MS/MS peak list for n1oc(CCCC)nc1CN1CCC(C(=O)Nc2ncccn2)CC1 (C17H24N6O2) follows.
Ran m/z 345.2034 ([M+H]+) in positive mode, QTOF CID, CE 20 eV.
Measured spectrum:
strong (>30%): 219.1245 250.1554
medium (5-30%): 124.0761 345.2037
weak (<5%): 166.0980
CCS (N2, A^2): 189.2
